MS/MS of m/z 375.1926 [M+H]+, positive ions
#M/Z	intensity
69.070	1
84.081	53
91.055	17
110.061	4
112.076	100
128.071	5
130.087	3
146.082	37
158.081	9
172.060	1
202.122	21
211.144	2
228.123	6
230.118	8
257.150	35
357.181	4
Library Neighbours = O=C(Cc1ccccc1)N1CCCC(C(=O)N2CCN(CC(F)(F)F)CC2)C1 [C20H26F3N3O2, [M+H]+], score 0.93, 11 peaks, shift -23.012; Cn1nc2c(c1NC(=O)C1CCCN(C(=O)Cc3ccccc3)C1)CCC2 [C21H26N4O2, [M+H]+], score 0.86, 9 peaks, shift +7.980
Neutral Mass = 374.1842
Candidate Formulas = C21H30N2S2 (+0.8 ppm), C20H32ClFOS (+1.8 ppm), C18H31FN2OS2 (-2.3 ppm), C14H28F2N2O7 (-3.0 ppm), C20H26N2O5 (+3.1 ppm); 72 CHNOPSFCl formulas within 10 ppm
Formula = C20H26N2O5
Fragments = 257.150 C12H21N2O4+, 202.122 C13H16NO+, 146.082 C6H12NO3+, 112.076 C6H10NO+, 84.081 C5H10N+
Smiles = O=C(Cc1ccccc1)N1CCCC(C(=O)N2CCC(O)(C(=O)O)CC2)C1
Instrument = Bruker timsTOF Pro 2
Collision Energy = 40 eV
Ccs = 189.1
